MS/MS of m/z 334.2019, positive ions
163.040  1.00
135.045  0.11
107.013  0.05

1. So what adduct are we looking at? [M+H]+
2. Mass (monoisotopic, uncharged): 333.1940
3. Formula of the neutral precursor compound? C19H27NO4
4. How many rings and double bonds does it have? 7
5. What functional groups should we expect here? amide, alcohol, benzene ring
6. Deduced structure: O=C(NCC(CO)CC1CCCCC1)c1ccc2c(c1)OCCO2
7. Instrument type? Bruker timsTOF Pro 2
8. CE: 40 eV
9. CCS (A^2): 188.4
